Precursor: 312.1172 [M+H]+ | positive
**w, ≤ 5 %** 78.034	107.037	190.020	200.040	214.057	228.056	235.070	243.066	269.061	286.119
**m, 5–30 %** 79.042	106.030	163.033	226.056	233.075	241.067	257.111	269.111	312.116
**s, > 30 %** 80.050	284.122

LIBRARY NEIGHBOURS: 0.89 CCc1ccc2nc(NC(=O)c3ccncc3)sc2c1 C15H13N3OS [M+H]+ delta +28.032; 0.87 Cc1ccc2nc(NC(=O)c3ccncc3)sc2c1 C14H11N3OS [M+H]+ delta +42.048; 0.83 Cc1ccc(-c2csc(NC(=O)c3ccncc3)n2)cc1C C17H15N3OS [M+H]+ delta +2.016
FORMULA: C17H17N3OS
NEUTRAL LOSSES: CO (carbon monoxide) to 284.122
SMILES: CCCCc1ccc2nc(NC(=O)c3ccncc3)sc2c1
INSTRUMENT: Bruker timsTOF Pro 2
COLLISION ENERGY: 40 eV
CCS: 185.2
